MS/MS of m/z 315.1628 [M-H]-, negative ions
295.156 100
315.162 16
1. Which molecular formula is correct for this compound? C17H21FN4O
2. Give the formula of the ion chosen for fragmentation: C17H20FN4O-
3. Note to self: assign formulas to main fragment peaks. 295.156 C17H19N4O-
4. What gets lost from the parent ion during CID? FH (hydrogen fluoride) to 295.156
5. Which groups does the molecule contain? amide; benzene ring; aryl fluoride
6. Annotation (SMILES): C1CCCCn2c1nnc2-c1ccc(F)c(NC(=O)CCC)c1
7. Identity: N-(2-fluoro-5-{5H,6H,7H,8H,9H-[1,2,4]triazolo[4,3-a]azepin-3-yl}phenyl)butanamide
8. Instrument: Bruker timsTOF Pro 2
9. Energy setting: 20 eV
10. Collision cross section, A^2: 190.6
